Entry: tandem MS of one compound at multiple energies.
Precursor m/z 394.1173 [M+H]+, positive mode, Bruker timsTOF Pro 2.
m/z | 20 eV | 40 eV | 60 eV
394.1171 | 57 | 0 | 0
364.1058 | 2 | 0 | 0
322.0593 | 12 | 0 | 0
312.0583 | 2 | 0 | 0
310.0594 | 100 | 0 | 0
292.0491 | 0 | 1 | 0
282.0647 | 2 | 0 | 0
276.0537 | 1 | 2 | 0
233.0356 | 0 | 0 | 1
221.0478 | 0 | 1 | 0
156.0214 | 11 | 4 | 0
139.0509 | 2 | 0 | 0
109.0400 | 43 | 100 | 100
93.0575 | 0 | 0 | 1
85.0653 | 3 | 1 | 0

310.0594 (C13H13ClN3O4+) dominates at low energy and 109.0400 (C5H5N2O+) at high energy.
MS2 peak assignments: 322.0593 C14H13ClN3O4+; 310.0594 C13H13ClN3O4+; 156.0214 C7H7ClNO+; 109.0400 C5H5N2O+. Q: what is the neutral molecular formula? C18H20ClN3O5. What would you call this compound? 2-{2-chloro-4-[3-methyl-1-(oxan-4-yl)-1H-pyrazole-5-amido]phenoxy}acetic acid. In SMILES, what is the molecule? Cc1cc(C(=O)Nc2ccc(OCC(=O)O)c(Cl)c2)n(C2CCOCC2)n1.
